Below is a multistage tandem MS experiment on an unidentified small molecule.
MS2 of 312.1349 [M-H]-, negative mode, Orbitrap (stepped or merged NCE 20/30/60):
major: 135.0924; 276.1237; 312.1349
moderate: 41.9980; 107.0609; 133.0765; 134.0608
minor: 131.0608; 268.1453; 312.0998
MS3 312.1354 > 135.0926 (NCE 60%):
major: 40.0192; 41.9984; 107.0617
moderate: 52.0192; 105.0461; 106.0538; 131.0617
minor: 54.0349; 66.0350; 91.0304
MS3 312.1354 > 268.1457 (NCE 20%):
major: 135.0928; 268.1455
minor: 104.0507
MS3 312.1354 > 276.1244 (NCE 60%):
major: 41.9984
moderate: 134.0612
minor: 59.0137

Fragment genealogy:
C17H18N3O3- -(C9H7NO3)-> C8H11N2-
C17H18N3O3- -(CO2)-> C16H18N3O-
What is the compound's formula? C17H19N3O3
Which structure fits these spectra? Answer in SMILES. C(NC(=O)Cc1cn2c(n1)CCCC2)c1ccc(C(=O)O)cc1
